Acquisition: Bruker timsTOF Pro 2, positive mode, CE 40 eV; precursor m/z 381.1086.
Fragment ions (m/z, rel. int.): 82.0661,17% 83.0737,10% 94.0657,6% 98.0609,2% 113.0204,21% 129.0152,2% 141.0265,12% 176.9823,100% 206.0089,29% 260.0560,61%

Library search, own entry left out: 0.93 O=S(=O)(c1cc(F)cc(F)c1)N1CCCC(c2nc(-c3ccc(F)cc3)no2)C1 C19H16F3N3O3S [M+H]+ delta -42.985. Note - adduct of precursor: [M+H]+. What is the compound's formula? C18H18F2N2O3S. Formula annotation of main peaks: 260.0560 C11H12F2NO2S+; 206.0089 C7H6F2NO2S+; 176.9823 C6H3F2O2S+. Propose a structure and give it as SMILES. O=C(Nc1ccccc1)C1CCN(S(=O)(=O)c2cccc(F)c2F)CC1.
